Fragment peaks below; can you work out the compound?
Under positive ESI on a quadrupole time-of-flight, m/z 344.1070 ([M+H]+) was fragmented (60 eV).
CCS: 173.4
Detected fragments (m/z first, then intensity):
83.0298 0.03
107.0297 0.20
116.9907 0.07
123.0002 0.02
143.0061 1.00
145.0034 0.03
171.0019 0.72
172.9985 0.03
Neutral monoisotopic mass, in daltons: 343.0987
Which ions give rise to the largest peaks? 171.0019 C8H5ClFO+; 143.0061 C7H5ClF+; 107.0297 C7H4F+
What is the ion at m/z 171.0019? C8H5ClFO+
To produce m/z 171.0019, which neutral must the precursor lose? C8H15NO3
What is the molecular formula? C16H19ClFNO4
Calculate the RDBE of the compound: 7
Assigned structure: Cc1cc(C(=O)N(CCC(=O)O)C2CCOCC2)c(Cl)cc1F
Common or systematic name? 3-[1-(2-chloro-4-fluoro-5-methylphenyl)-N-(oxan-4-yl)formamido]propanoic acid
